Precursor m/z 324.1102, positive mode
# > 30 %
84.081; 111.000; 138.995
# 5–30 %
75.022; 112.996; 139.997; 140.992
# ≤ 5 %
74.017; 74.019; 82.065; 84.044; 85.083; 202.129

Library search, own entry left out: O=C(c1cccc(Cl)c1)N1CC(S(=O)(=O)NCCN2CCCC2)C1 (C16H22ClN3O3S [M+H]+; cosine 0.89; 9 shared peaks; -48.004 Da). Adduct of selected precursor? [M+H]+. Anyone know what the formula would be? C15H18ClN3O3. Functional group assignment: amide; lactam; benzene ring; aryl chloride. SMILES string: O=C(CNC(=O)c1ccccc1Cl)NC1CCCCNC1=O. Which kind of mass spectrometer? Bruker timsTOF Pro 2. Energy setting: 60 eV. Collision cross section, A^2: 175.6.
